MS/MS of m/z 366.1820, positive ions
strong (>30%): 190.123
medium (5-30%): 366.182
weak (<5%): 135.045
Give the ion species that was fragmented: [M+H]+. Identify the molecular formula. C21H23N3O3. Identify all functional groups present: methoxy, tertiary amine, benzene ring. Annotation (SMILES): COc1ccc(-c2nc(CN3CCc4cccc(OC)c4CC3)no2)cc1. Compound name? 6-methoxy-3-{[5-(4-methoxyphenyl)-1,2,4-oxadiazol-3-yl]methyl}-2,3,4,5-tetrahydro-1H-3-benzazepine. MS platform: Bruker timsTOF Pro 2. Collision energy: 20 eV. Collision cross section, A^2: 191.5.
